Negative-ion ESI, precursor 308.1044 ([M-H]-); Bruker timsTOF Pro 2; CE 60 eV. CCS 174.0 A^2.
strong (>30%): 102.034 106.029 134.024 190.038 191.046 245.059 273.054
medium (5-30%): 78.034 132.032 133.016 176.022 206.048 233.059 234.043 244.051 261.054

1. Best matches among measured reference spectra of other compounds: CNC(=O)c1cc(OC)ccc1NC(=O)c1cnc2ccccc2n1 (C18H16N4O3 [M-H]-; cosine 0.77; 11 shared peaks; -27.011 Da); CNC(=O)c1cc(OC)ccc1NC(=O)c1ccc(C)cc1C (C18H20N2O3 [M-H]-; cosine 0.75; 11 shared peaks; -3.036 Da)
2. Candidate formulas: C17H15N3O3 (+1.1 ppm), C10H21ClN5O2P (-1.5 ppm), C9H16F5N3O3 (+1.6 ppm), C13H21ClFNO4 (-8.5 ppm); 40 CHNOPSFCl formulas within 10 ppm
3. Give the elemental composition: C17H15N3O3
4. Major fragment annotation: 244.051 C15H6N3O-; 234.043 C14H6N2O2-; 206.048 C13H6N2O-; 191.046 C9H7N2O3-; 190.038 C9H6N2O3-; 102.034 C7H4N-
5. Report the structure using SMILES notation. CNC(=O)c1cc(OC)ccc1NC(=O)c1ccc(C#N)cc1
